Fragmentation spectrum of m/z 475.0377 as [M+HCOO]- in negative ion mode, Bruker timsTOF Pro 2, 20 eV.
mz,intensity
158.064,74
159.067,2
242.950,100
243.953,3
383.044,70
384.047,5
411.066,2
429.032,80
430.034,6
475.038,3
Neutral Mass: 430.0399
Formula: C15H18ClF3N2O3S2
Rdbe: 6
Smiles: CC(C)(C)NC(=O)C1CSCN1S(=O)(=O)c1ccc(Cl)c(C(F)(F)F)c1
Name: N-tert-butyl-3-[4-chloro-3-(trifluoromethyl)benzenesulfonyl]-1,3-thiazolidine-4-carboxamide
